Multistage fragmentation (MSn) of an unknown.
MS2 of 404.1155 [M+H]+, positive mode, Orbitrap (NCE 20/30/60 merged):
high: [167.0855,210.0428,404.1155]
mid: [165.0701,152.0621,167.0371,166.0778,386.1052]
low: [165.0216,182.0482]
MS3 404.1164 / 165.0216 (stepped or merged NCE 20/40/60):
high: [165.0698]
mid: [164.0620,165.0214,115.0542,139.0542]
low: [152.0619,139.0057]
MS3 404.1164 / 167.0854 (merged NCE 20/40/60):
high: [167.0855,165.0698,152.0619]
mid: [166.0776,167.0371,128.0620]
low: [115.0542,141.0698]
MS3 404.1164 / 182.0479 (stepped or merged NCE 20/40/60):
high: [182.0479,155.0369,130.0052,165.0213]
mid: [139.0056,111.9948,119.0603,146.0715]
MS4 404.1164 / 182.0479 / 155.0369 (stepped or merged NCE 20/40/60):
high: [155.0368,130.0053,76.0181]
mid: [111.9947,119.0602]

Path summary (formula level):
C23H19ClN3O2+, minus C15H13NO2 gives C8H6ClN2+
C23H19ClN3O2+, minus C10H8ClN3O2 gives C13H11+
C23H19ClN3O2+, minus C15H10O2 gives C8H9ClN3+, minus CHN gives C7H8ClN2+
Formula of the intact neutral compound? C23H18ClN3O2. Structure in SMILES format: c1(=O)c(NC(=O)C(c2ccccc2)c2ccccc2)c(C)nc2ccc(Cl)cn12.
